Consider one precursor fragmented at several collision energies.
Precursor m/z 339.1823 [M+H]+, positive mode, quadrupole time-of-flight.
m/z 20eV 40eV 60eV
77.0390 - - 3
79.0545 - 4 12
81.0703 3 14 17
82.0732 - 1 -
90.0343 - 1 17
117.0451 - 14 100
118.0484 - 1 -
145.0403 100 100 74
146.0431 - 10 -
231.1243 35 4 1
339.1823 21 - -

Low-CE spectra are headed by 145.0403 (C8H5N2O+); high-CE spectra are headed by 117.0451 (C7H5N2+).
formula	C19H22N4O2
smiles	O=C(c1ccc2[nH]cnc2c1)N1CCN(C(=O)C2CC=CCC2)CC1
name	5-[4-(cyclohex-3-ene-1-carbonyl)piperazine-1-carbonyl]-1H-1,3-benzodiazole
